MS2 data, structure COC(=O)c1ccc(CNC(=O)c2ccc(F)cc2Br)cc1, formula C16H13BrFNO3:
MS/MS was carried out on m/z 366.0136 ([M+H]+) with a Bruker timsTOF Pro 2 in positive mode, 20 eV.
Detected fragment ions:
m/z:121.065 relInt:6 label:C8H9O+ | m/z:149.060 relInt:100 label:C9H9O2+ | m/z:200.935 relInt:18 label:C7H3BrFO+ | m/z:333.988 relInt:17 label:C15H10BrFNO2+
m/z:366.015 relInt:68 label:C16H14BrFNO3+
